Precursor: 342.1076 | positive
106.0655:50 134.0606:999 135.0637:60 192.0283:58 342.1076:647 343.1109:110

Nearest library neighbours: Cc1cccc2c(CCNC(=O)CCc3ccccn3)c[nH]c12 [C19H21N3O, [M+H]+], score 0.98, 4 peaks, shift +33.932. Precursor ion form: [M+H]+. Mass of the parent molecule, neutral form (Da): 341.0998. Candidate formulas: C13H19F3NO4P (-0.2 ppm), C18H16FN3OS (+1.5 ppm), C10H20FN5O3S2 (+3.4 ppm), C7H16ClF4N7O2 (+3.8 ppm); 78 CHNOPSFCl formulas within 10 ppm. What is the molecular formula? C18H16FN3OS. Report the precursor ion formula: C18H17FN3OS+. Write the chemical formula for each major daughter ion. 192.0283 C10H7FNS+, 134.0606 C8H8NO+, 106.0655 C7H8N+. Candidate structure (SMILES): Cc1ccc(C(=O)NCc2nc(-c3ccccc3F)cs2)c(C)n1. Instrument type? Bruker timsTOF Pro 2. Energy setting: 20 eV. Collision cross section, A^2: 182.1.
